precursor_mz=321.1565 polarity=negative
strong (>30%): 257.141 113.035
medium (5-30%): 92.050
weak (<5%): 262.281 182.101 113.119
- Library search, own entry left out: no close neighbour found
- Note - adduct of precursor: [M+HCOO]-
- Uncharged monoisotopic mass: 276.1586
- Formulas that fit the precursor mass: C14H20N4O2 (-1.2 ppm), C12H25N2O3P (-7.2 ppm), C13H25ClN2O2 (-7.8 ppm); 11 CHNOPSFCl formulas within 10 ppm
- Chemical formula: C14H20N4O2
- Precursor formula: C15H21N4O4-
- Determine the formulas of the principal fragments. 257.141 C14H17N4O-, 113.035 C4H5N2O2-, 92.050 C6H6N-
- Notes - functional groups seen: amide; aniline nitrogen; urea; benzene ring; pyrrolidine
- Structure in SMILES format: CC(NC(N)=O)C(=O)N1CCC(Nc2ccccc2)C1
- What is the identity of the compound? {1-oxo-1-[3-(phenylamino)pyrrolidin-1-yl]propan-2-yl}urea
- Instrument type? Bruker timsTOF Pro 2
- Collision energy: stepped 20/40/60 eV
- Collision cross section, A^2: 174.6
